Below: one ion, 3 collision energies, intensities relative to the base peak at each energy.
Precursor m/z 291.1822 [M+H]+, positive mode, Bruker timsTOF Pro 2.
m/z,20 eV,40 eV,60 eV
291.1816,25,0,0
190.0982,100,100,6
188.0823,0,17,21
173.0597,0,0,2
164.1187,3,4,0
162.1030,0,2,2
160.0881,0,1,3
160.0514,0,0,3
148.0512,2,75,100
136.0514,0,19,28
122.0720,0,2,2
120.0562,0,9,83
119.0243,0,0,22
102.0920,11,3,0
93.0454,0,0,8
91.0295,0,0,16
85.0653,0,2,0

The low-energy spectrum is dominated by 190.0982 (C10H12N3O+), the high-energy spectrum by 148.0512 (C7H6N3O+).
fragments	190.0982 C10H12N3O+; 188.0823 C10H10N3O+; 148.0512 C7H6N3O+; 136.0514 C6H6N3O+; 120.0562 C6H6N3+; 119.0243 C6H3N2O+; 102.0920 C5H12NO+; 91.0295 C5H3N2+
formula	C15H22N4O2
name	(2R)-2-(hydroxymethyl)-N-[2-(pyrrolidin-1-yl)pyridin-3-yl]pyrrolidine-1-carboxamide
smiles	C1(CO)CCCN1C(=O)Nc1cccnc1N1CCCC1
